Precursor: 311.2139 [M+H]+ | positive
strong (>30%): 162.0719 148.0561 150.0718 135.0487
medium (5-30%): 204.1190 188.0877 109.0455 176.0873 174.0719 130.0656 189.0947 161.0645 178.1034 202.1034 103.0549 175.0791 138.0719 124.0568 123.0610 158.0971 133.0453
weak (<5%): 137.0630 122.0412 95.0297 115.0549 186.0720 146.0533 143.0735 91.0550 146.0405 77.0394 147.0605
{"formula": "C17H27FN2O2", "precursor_ion": "C17H28FN2O2+", "fragments": "162.0719 C10H9FN+, 150.0718 C9H9FN+, 148.0561 C9H7FN+", "diagnostic_ions": "109.0455 = fluorobenzyl", "smiles": "CCC(CO)NC(C)c1cc(F)ccc1N1CCC(O)CC1", "instrument": "Bruker timsTOF Pro 2", "collision_energy": "60 eV", "ccs": "173.2"}
